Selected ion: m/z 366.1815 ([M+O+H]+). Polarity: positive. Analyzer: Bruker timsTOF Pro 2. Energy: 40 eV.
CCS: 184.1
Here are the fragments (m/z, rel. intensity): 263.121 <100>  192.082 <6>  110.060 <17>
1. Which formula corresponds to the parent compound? C18H24FN3O3
2. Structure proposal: CN(C(=O)C1CC(=O)N(CCN2CCOCC2)C1)c1ccc(F)cc1
